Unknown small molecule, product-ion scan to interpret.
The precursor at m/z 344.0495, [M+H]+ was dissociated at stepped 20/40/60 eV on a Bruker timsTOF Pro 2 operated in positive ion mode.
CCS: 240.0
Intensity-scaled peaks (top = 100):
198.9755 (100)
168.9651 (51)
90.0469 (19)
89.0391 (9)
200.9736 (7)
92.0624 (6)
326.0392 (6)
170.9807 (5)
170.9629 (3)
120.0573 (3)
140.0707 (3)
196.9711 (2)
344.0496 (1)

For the [M+H]+ case the neutral comes to 344.0495 - 1.0073 = 343.0422 Da.
Elemental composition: C14H18BrNO4, +0.9 ppm, RDBE 6.
Fragment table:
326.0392 C14H17BrNO3+, loss of water (H2O)
198.9755 C8H8BrO+, loss of C6H11NO3
170.9807 C7H8Br+, loss of C7H11NO4
168.9651 C7H6Br+, loss of C7H13NO4
120.0573 C8H8O+, loss of C6H11BrNO3
92.0624 C7H8+, loss of C7H11BrNO4
90.0469 C7H6+, loss of C7H13BrNO4
89.0391 C7H5+, loss of C7H14BrNO4
Fragment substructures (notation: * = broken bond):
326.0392 *C(=O)CCCCC(=O)NCc1cc(Br)ccc1OC
198.9755 *Cc1cc(Br)ccc1OC
170.9807 *Cc1cc(Br)ccc1*
168.9651 *Cc1cc(Br)ccc1*
The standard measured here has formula C14H18BrNO4 and structure COc1ccc(Br)cc1CNC(=O)CCCCC(=O)O.
